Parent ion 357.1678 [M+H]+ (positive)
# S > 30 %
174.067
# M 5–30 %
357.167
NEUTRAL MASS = 356.1597
FORMULA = C17H20N6O3
FRAGMENTS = 174.067 C9H8N3O+
GROUPS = amide; morpholine; pyrazole; pyrimidine
SMILES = Cc1cc2ncc(C(=O)N3CC(C)OC(c4nc(C)no4)C3)c(C)n2n1
INSTRUMENT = Bruker timsTOF Pro 2
COLLISION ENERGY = 20 eV
CCS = 187.6
